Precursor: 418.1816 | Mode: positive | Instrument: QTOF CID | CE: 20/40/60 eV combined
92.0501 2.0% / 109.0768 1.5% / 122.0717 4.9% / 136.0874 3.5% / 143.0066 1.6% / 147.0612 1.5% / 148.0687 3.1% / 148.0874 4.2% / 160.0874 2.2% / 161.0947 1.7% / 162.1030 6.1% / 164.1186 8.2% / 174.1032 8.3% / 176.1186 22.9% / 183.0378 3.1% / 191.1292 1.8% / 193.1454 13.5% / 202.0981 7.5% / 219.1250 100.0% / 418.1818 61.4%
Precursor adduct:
[M+H]+
Elemental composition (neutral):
C21H25ClFN5O
Substructures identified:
urea; benzene ring; piperidine; aryl fluoride; aryl chloride
Best-matching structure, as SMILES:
C(NC(=O)N1CCCC(c2n[nH]c(C3CC3)n2)C1)C1(c2ccc(F)cc2Cl)CC1
